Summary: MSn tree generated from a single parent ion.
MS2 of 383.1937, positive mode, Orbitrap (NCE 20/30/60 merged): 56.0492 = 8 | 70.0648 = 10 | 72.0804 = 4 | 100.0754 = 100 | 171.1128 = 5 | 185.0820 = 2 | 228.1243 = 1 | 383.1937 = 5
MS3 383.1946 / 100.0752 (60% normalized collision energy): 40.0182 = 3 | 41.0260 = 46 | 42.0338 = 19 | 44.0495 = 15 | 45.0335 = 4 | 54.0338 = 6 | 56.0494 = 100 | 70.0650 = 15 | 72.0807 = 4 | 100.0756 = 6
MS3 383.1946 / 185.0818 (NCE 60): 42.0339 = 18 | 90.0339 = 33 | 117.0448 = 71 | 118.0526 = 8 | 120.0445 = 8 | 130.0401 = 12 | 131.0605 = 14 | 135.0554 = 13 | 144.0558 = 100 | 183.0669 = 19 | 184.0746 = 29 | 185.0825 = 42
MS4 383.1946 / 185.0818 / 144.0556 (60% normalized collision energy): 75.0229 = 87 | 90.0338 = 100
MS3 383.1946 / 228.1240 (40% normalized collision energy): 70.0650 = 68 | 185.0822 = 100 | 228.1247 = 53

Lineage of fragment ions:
C18H23N8O2+, minus C13H13N7O gives C5H10NO+
adduct	[M+H]+
formula	C18H22N8O2
smiles	O=C(CN1CCOCC1)N1CCN(c2nc3ccccc3n3nnnc23)CC1
